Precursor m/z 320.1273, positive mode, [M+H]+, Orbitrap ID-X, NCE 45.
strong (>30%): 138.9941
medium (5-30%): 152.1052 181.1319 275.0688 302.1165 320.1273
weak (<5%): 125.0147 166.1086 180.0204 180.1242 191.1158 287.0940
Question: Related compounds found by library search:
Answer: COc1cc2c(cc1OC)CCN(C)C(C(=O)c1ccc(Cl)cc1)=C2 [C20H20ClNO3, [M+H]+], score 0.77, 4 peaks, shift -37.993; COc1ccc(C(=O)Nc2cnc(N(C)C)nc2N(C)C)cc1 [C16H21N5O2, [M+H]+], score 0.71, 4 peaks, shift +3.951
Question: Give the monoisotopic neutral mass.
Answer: 319.1200
Question: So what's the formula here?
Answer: C15H18ClN5O
Question: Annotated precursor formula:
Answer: C15H19ClN5O+
Question: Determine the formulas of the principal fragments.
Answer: 181.1319 C8H15N5+, 152.1052 C7H12N4+, 138.9941 C7H4ClO+
Question: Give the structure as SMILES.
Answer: CN(C)c1ncc(NC(=O)c2ccccc2Cl)c(N(C)C)n1
